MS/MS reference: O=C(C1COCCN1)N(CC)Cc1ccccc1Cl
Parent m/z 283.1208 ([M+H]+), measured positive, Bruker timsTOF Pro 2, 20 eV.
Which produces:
170.0737 | 1.00 "C9H13ClN+"; 86.0611 | 0.64 "C4H8NO+"; 125.0159 | 0.15 "C7H6Cl+"; 283.1218 | 0.07 "C14H20ClN2O2+"; 210.0685 | 0.03 "C11H13ClNO+"
